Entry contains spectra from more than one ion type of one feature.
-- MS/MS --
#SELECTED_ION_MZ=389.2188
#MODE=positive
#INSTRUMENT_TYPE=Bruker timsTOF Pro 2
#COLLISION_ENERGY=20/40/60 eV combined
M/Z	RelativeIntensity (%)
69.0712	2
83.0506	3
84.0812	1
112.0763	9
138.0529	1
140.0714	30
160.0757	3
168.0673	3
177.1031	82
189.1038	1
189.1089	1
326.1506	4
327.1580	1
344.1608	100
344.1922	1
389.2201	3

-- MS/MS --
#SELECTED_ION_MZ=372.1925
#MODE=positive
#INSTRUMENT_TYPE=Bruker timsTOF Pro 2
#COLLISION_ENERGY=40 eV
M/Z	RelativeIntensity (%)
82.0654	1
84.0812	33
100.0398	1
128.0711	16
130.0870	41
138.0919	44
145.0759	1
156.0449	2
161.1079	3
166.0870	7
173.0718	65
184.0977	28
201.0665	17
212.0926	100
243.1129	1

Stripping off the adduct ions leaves 371.1850 from 389.2188 as [M+NH4]+; 371.1852 from 372.1925 as [M+H]+.
Which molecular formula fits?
C20H25N3O4
Determine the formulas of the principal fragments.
from the [M+NH4]+ precursor, 344.1608 C18H22N3O4+; 326.1506 C18H20N3O3+; 168.0673 C8H10NO3+; 140.0714 C7H10NO2+; 112.0763 C6H10NO+
SMILES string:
CC(C)c1ccc(-c2noc(CCC(=O)N3CCCCC3C(=O)O)n2)cc1
